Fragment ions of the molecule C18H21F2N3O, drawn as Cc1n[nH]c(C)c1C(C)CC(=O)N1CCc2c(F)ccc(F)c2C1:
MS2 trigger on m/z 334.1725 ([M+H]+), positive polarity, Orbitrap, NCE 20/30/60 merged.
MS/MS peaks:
Product m/z, I, ion
123.0915, 100, C7H11N2+
334.1725, 40, C18H22F2N3O+
165.1023, 18, C9H13N2O+
170.0777, 9, C9H10F2N+
153.0507, 4, C9H7F2+
82.0648, 4, C5H8N+
196.0568, 3, C10H8F2NO+
42.0337, 2, C2H4N+
